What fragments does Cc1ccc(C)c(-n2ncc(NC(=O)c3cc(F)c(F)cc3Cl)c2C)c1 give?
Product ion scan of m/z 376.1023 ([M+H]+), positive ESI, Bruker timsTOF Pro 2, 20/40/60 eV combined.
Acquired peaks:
105.070;0.035 [C8H9+] 146.097;0.050 146.982;0.142 [C6H2ClF2+] 158.097;0.062 174.977;0.675 [C7H2ClF2O+] 185.108;0.028 186.102;0.029 [C11H12N3+] 201.127;0.043 376.104;1.000 [C19H17ClF2N3O+]
